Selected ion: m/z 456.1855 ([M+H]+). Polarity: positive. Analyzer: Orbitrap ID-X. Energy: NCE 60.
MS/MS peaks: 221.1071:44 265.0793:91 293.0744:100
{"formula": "C26H25N5OS", "smiles": "Cc1nn(-c2ccccc2)c2c1-c1sc(C(=O)N3CCN(c4ccccn4)CC3)cc1CC2", "name": "1-{8-METHYL-6-PHENYL-4H,5H,6H-THIENO[2,3-E]INDAZOLE-2-CARBONYL}-4-(PYRIDIN-2-YL)PIPERAZINE"}
